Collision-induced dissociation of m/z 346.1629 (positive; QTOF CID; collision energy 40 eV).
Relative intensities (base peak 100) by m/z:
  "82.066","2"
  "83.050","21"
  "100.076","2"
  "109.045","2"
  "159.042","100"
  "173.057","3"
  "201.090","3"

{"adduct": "[M+H]+", "neutral_mass": "345.1552", "candidate_formulas": "C17H22F3NO3 (+1.3 ppm), C10H28ClN7S2 (+5.8 ppm), C14H26F3NO3S (-8.5 ppm), C12H20F5N5O (-9.2 ppm); 52 CHNOPSFCl formulas within 10 ppm", "formula": "C17H22F3NO3", "smiles": "CCC(Cc1ccc(C(F)(F)F)cc1)C(=O)NCC1(O)CCOC1", "name": "N-[(3-hydroxyoxolan-3-yl)methyl]-2-{[4-(trifluoromethyl)phenyl]methyl}butanamide"}
